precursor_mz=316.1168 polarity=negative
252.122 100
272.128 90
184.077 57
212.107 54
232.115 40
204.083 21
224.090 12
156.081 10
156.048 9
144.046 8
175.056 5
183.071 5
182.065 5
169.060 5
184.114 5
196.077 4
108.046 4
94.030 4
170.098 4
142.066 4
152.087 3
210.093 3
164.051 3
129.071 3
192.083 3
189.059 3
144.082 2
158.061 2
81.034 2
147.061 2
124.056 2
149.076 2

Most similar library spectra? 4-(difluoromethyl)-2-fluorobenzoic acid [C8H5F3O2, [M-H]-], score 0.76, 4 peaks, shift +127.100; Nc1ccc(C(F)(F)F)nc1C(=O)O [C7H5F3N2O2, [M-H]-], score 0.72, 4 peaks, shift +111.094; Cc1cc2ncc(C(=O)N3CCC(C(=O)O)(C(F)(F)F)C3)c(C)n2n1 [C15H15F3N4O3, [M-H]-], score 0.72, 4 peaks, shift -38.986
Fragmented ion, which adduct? [M-H]-
Formula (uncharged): C15H18F3NO3
What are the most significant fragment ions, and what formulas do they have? 272.128 C14H17F3NO-; 224.090 C9H13F3NO2-; 212.107 C14H14NO-; 184.077 C12H10NO-; 156.081 C11H10N-
Any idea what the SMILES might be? O=C(O)c1ccc(CN2CCC(C(F)(F)F)C3(CCC3)C2)o1
Instrument: Bruker timsTOF Pro 2
Collision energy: 40 eV
CCS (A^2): 178.2
